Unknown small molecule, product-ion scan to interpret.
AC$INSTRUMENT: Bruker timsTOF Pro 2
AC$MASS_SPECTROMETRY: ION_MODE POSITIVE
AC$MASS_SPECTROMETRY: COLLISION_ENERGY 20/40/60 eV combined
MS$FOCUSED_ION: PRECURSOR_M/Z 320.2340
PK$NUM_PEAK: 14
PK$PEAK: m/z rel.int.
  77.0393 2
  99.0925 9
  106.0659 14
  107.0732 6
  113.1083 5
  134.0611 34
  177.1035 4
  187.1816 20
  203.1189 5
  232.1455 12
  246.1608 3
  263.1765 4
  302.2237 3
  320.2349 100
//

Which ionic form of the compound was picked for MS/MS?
[M+H]+
Determine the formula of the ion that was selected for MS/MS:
C18H30N3O2+
Molecular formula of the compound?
C18H29N3O2
SMILES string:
Cc1ccc(CC(=O)N2CCN(CC(O)C(C)(C)C)CC2)cn1
